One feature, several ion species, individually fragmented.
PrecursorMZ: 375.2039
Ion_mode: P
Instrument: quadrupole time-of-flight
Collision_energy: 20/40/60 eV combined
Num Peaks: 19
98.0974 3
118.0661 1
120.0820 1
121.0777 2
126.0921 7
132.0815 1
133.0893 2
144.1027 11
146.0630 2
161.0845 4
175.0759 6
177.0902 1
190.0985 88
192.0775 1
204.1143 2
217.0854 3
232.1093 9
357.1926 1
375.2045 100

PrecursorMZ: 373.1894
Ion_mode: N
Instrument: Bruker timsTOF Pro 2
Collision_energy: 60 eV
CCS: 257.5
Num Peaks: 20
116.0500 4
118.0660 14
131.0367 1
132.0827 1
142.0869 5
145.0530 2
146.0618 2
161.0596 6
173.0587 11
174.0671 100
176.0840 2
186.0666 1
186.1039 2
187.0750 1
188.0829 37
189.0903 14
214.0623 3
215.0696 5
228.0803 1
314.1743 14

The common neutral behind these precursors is 374.1966 from 375.2039 as [M+H]+, 374.1967 from 373.1894 as [M-H]-.
formula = C19H26N4O4
fragments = from the [M-H]- precursor, 188.0829 C10H10N3O-; 174.0671 C9H8N3O-; 161.0596 C10H9O2-; 142.0869 C7H12NO2-; 118.0660 C8H8N-
smiles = Cc1nc2c(c(C)c1CCC(=O)N1CCCC(C(=O)O)C1C)c(=O)[nH]n2C
